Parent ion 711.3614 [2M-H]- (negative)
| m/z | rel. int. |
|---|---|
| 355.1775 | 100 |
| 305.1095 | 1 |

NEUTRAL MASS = 356.1848
FORMULA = C19H24N4O3
FRAGMENTS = 355.1775 C19H23N4O3-
INSTRUMENT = Bruker timsTOF Pro 2
COLLISION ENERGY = 40 eV
CCS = 259.9
